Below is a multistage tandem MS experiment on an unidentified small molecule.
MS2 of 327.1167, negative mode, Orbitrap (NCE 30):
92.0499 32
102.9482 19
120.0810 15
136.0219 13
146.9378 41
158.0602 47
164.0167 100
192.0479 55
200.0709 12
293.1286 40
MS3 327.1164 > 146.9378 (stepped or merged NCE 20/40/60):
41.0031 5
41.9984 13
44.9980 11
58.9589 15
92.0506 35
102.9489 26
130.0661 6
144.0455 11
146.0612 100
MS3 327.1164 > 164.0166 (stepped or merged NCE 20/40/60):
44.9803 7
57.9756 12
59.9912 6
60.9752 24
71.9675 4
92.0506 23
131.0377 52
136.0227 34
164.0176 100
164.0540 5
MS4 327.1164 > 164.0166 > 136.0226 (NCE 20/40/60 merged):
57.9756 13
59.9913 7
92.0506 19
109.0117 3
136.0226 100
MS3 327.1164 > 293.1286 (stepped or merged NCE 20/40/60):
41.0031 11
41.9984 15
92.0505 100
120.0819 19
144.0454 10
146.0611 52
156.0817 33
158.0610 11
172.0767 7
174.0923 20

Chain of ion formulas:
C18H19N2O2S- -(C10H13NO)-> C8H6NOS- -(CO)-> C7H6NS-
C18H19N2O2S- -(H2S)-> C18H17N2O2-
{"adduct": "[M-H]-", "formula": "C18H20N2O2S", "smiles": "Cc1ccc(NC(=O)CSCC(=O)Nc2ccccc2)c(C)c1"}
